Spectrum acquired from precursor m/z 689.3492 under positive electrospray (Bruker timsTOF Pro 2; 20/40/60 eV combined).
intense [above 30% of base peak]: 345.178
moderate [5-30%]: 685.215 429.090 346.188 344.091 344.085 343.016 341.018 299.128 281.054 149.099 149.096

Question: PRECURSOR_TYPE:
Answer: [2M+H]+
Question: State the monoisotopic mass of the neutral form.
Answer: 344.1712
Question: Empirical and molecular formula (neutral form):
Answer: C17H23F3N2O2
Question: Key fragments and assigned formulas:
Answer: 345.178 C17H24F3N2O2+; 149.096 C10H13O+
Question: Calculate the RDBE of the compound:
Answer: 6
Question: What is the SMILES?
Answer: CCOCc1ccc(CNC(=O)C2CN(C)CC2C(F)(F)F)cc1
